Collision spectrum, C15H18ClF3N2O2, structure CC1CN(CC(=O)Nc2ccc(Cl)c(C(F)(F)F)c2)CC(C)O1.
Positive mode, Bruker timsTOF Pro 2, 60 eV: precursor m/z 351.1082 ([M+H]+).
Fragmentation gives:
(70.065, 722) C4H8N+
(72.081, 27) C4H10N+
(79.054, 32) C6H7+
(82.065, 44) C5H8N+
(84.081, 262) C5H10N+
(85.088, 147) C5H11N+
(86.060, 151) C4H8NO+
(86.096, 50) C5H12N+
(94.065, 85) C6H8N+
(95.073, 107) C6H9N+
(98.096, 125) C6H12N+
(100.113, 44) C6H14N+
(108.080, 28) C7H10N+
(110.096, 495) C7H12N+
(113.083, 31) C6H11NO+
(128.107, 999) C7H14NO+
(172.038, 43) C8H5F3N+
(173.045, 40) C8H6F3N+
(186.053, 34) C9H7F3N+
(208.014, 74) C8H6ClF3N+
